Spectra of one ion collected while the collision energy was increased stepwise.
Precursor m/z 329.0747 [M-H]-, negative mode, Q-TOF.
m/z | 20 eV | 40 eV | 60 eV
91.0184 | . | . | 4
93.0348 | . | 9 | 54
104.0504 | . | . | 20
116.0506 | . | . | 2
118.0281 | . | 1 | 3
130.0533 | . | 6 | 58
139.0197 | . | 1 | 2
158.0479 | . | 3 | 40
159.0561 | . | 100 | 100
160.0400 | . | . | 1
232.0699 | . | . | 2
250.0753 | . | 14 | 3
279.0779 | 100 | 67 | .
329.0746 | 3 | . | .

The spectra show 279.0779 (C16H11N2O3-) as the strongest signal at low energy, with 159.0561 (C9H7N2O-) taking its place at high energy.
Label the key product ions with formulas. 279.0779 C16H11N2O3-, 250.0753 C15H10N2O2-, 159.0561 C9H7N2O-, 158.0479 C9H6N2O-, 130.0533 C8H6N2-, 104.0504 C7H6N-, 93.0348 C6H5O-. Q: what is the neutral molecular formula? C17H12F2N2O3. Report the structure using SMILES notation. O=C(Nc1ccc(-c2cnco2)cc1)c1ccccc1OC(F)F. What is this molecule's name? 2-(difluoromethoxy)-N-[4-(1,3-oxazol-5-yl)phenyl]benzamide.
